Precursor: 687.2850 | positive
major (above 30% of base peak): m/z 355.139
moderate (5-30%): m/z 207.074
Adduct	[2M+Na]+
Formula	C16H20N4O4
Smiles	c1cc(-c2noc(CCC(=O)NCCC(=O)NC)n2)ccc1OC
Instrument	Bruker timsTOF Pro 2
Collision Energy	40 eV
Ccs	255.7
